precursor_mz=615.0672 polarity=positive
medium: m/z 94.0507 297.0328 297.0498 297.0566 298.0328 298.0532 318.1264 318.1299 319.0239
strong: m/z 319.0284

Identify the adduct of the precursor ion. [2M+Na]+
What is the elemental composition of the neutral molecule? C13H13ClN2O2S
Rings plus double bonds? 8
Instrument: Bruker timsTOF Pro 2
CE: 20/40/60 eV combined
CCS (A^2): 242.4
